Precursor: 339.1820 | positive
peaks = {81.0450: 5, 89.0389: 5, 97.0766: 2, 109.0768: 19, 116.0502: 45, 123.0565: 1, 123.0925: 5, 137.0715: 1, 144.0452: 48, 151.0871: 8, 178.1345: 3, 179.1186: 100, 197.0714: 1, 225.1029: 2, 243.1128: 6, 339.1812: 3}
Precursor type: [M+H]+. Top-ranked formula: C19H22N4O2. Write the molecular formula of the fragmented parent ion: C19H23N4O2+. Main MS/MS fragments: 179.1186 C10H15N2O+, 144.0452 C9H6NO+, 116.0502 C8H6N+. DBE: 11. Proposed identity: N-[(2R,3S)-2-(1-ethyl-1H-pyrazol-4-yl)oxan-3-yl]-1H-indole-7-carboxamide. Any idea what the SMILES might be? CCn1cc(C2OCCCC2NC(=O)c2cccc3cc[nH]c23)cn1. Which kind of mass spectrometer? Bruker timsTOF Pro 2. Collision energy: 20/40/60 eV combined. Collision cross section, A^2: 182.2.
